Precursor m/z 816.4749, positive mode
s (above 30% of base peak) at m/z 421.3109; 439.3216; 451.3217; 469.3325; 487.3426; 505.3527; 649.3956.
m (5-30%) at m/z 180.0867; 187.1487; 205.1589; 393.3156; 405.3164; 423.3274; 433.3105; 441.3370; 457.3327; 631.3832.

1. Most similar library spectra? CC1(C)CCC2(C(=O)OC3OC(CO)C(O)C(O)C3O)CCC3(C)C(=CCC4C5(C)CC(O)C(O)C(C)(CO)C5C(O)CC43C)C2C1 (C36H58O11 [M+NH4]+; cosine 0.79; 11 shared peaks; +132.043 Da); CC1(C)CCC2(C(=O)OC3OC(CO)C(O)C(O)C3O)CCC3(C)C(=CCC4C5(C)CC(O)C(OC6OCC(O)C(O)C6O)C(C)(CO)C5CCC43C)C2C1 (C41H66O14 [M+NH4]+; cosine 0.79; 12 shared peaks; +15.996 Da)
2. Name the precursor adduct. [M+NH4]+
3. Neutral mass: 798.4402
4. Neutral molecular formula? C41H66O15
5. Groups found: ester, alcohol, glycoside
6. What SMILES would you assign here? CC1(CO)CCC2(C(=O)OC3OC(CO)C(O)C(O)C3O)CCC3(C)C(=CCC4C5(C)CC(O)C(OC6OCC(O)C(O)C6O)C(C)(CO)C5CCC43C)C2C1
7. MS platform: Orbitrap ID-X
8. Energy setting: NCE 15
